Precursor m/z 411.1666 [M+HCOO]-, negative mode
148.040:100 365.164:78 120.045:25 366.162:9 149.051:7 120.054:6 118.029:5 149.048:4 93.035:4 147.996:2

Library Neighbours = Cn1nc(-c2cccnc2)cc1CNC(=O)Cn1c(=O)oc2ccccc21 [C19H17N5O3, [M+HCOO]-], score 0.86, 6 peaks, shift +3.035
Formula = C20H22N4O3
Neutral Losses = CH2O2 (formic acid from the adduct) to 365.164
Groups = amide; lactam; benzene ring; pyridine; pyrrolidine
Smiles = O=C(CCN1C(=O)COc2ccccc21)Nc1ccc(N2CCCC2)nc1
Instrument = Bruker timsTOF Pro 2
Collision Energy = stepped 20/40/60 eV
Ccs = 201.7
